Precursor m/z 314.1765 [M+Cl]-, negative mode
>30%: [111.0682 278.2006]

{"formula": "C14H25N5O", "fragments": "278.2006 C14H24N5O-; 111.0682 C4H7N4-", "smiles": "CC(CCC1CCCC1)NC(=O)NC(C)c1nc[nH]n1", "instrument": "Bruker timsTOF Pro 2", "collision_energy": "20 eV", "ccs": "179.4"}
